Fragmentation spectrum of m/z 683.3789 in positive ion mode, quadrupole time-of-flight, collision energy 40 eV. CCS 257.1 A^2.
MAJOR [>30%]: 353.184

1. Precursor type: [2M+Na]+
2. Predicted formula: C19H26N2O3
